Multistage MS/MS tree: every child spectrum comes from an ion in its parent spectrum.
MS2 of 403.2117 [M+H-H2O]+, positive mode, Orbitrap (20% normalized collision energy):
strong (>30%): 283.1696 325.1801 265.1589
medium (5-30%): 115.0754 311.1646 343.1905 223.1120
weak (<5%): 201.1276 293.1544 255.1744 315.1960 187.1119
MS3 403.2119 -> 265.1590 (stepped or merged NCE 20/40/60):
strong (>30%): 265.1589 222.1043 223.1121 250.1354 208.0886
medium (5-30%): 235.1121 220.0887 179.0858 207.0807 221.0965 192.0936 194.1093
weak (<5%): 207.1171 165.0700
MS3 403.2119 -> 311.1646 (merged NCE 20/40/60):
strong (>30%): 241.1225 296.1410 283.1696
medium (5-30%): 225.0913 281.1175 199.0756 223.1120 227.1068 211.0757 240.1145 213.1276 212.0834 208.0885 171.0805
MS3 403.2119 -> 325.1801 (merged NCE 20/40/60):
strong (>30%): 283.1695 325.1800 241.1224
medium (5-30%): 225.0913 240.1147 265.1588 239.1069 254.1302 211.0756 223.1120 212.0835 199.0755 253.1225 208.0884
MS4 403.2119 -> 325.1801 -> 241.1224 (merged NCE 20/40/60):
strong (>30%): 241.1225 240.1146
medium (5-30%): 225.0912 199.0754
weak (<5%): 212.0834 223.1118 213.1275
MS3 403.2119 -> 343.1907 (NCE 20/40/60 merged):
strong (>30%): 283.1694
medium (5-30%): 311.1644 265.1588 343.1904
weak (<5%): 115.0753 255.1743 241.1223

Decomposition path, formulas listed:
C23H31O6+ -(C4H10O5)-> C19H21O+
C23H31O6+ -(C3H8O3)-> C20H23O3+
C23H31O6+ -(C2H6O3)-> C21H25O3+ -(C5H8O)-> C16H17O2+
C23H31O6+ -(C2H4O2)-> C21H27O4+
FORMULA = C23H32O7
CLASS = Prenol lipids / Diterpenoids
SMILES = COC(=O)C1(C)CCC(O)C2(C)c3c(O)cc(C(C)C)cc3C(O)C(OC(C)=O)C12
